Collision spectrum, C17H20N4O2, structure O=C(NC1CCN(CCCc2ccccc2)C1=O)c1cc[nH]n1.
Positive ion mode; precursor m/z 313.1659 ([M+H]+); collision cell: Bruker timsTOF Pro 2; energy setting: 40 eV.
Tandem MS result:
strong (>30%): 202.123 174.129 117.070 98.061 95.024 91.055
medium (5-30%): 219.149 188.107 148.113 131.086 94.040 84.045 70.065
weak (<5%): 129.070 115.055 96.044
